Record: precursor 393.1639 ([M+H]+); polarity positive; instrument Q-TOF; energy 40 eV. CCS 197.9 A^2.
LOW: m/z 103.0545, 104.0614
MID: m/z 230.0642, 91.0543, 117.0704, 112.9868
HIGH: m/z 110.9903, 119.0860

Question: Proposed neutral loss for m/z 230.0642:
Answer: C10H13NO
Question: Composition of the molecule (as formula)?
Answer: C23H24N2O2S
Question: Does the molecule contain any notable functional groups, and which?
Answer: amide; benzene ring; thiophene
Question: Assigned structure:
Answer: Cc1cccc(C(C)NC(=O)C(Cc2ccccc2)NC(=O)c2cccs2)c1
